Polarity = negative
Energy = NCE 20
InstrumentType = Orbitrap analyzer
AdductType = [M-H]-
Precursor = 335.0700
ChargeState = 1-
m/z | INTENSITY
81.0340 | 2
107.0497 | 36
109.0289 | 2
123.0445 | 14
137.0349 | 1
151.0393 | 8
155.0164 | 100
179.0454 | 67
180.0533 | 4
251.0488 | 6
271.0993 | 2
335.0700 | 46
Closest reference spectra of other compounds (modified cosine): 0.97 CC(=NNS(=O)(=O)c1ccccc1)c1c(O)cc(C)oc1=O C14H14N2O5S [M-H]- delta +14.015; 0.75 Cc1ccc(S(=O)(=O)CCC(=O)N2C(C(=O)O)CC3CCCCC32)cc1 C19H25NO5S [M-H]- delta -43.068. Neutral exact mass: 336.0780. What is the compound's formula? C15H16N2O5S. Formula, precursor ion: C15H15N2O5S-. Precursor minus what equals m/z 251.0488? C4H4O2. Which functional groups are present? ketone; sulfonamide; benzene ring. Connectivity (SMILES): CC(=O)c1c(NNS(=O)(=O)c2ccc(C)cc2)oc(C)cc1=O.
